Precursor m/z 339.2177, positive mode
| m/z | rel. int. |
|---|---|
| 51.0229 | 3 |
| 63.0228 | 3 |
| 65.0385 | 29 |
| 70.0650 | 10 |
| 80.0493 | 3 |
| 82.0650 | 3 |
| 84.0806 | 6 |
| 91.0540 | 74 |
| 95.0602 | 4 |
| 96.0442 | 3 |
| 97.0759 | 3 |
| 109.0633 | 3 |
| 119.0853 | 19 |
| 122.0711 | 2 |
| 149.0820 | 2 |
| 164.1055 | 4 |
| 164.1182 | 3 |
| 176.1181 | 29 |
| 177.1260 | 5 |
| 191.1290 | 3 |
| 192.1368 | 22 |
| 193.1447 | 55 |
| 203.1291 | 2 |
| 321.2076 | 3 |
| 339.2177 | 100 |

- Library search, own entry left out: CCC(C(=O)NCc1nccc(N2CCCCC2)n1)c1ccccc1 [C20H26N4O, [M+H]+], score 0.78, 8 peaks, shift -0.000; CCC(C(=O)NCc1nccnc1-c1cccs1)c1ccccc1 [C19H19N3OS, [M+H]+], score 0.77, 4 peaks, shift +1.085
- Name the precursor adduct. [M+H]+
- what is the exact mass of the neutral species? 338.2107
- Formulas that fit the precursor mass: C16H31FO6 (-0.1 ppm), C20H26N4O (-0.7 ppm), C12H30N6O3S (+1.2 ppm), C12H28ClFN8 (-1.6 ppm); 12 CHNOPSFCl formulas within 5 ppm
- MolecularFormula: C20H26N4O
- Major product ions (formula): 193.1447 C10H17N4+; 192.1368 C10H16N4+; 176.1181 C10H14N3+; 119.0853 C9H11+; 91.0540 C7H7+
- Hallmark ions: 91.0540 = benzyl/tropylium, 70.0650 = pyrrolinium (proline/pyrrolidine immonium)
- What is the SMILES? CCC(C(=O)NCc1cc(C)nc(N2CCCC2)n1)c1ccccc1
- Instrument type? Orbitrap ID-X, MSn scans merged into one pseudo-MS2
- Collision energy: stepped or merged NCE 20/40/45/60
